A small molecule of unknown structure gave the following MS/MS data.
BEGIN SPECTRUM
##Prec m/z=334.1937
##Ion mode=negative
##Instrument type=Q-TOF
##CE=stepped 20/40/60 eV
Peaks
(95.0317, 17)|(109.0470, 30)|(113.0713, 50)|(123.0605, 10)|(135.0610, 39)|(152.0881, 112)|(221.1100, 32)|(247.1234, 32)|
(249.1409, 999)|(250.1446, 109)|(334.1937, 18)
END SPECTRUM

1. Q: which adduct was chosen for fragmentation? [M-H]-
2. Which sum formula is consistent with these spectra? C18H26FN3O2
3. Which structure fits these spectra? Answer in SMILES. CC(C)NC(=O)N1CCCC1C(=O)NCCCc1cccc(F)c1
4. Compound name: (2S)-N2-[3-(3-fluorophenyl)propyl]-N1-(propan-2-yl)pyrrolidine-1,2-dicarboxamide
